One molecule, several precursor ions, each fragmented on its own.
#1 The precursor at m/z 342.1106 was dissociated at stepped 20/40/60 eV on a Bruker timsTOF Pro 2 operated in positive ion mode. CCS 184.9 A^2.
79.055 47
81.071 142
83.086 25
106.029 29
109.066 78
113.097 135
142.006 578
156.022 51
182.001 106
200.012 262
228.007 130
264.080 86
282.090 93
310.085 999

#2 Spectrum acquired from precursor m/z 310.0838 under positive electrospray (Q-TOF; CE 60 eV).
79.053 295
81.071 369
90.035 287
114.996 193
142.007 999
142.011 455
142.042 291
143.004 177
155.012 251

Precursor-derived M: 341.1033 from 342.1106 as [M+H]+; 341.1027 from 310.0838 as [M+H-CH3OH]+.
{"formula": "C16H20ClNO5", "fragments": "from the [M+H-CH3OH]+ precursor, 142.042 C7H9ClN+, 142.007 C6H5ClNO+, 90.035 C6H4N+, 81.071 C6H9+, 79.053 C6H7+", "name": "2-[2-chloro-4-(1-methoxycyclohexaneamido)phenoxy]acetic acid", "smiles": "COC1(C(=O)Nc2ccc(OCC(=O)O)c(Cl)c2)CCCCC1"}
